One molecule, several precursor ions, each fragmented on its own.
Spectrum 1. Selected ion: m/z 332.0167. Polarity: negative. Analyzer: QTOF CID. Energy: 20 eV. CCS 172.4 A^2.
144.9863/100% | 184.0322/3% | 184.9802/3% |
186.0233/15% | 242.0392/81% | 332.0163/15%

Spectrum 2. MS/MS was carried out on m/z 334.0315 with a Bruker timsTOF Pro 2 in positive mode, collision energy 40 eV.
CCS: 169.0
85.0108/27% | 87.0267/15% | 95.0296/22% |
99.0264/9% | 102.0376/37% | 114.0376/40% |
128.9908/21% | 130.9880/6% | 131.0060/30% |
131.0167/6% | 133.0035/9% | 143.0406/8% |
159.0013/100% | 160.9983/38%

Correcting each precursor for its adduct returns 333.0240 from 332.0167 as [M-H]-; 333.0242 from 334.0315 as [M+H]+.
- Formula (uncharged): C13H13ClFNO4S
- Which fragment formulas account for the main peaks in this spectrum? from the [M+H]+ precursor, 159.0013 C7H5ClFO+, 131.0060 C6H5ClF+, 114.0376 C5H8NS+, 102.0376 C4H8NS+, 85.0108 C4H5S+
- Best-matching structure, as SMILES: O=C(COc1ccc(F)cc1Cl)NC1(C(=O)O)CCSC1
